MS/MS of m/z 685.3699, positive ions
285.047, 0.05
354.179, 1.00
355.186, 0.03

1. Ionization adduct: [2M+Na]+
2. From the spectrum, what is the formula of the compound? C18H25N3O3
3. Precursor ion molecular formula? C36H50N6NaO6+
4. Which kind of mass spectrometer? Bruker timsTOF Pro 2
5. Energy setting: 20/40/60 eV combined
6. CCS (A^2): 263.6
